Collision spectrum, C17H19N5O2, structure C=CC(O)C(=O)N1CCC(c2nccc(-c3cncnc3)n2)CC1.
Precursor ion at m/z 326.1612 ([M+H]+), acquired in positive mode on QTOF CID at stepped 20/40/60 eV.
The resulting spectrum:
> 30 %: 225.1140 [C13H13N4+], 280.1557 [C16H18N5+], 308.1514 [C17H18N5O+], 326.1617 [C17H20N5O2+]
5–30 %: 196.0759, 197.0818 [C11H9N4+], 209.0829 [C12H9N4+], 240.1247 [C13H14N5+]
